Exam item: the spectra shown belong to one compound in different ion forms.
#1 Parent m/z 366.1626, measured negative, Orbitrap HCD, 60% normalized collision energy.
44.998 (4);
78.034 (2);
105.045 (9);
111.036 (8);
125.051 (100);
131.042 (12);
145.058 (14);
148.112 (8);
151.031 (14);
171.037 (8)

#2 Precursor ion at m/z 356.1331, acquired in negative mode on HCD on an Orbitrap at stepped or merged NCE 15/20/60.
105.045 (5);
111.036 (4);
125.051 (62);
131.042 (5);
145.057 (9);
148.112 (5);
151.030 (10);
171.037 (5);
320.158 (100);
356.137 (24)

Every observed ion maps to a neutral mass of 321.1644 from 366.1626 as [M+HCOO]-; 321.1637 from 356.1331 as [M+Cl]-.
{"formula": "C17H21F2N3O", "fragments": "from the [M+Cl]- precursor, 148.112 C10H14N-; 145.057 C6H7F2N2-; 131.042 C5H5F2N2-; 125.051 C6H6FN2-; 105.045 C6H5N2-", "smiles": "CCC(C)c1ccc(NC(=O)Cn2nc(C(F)F)cc2C)cc1"}
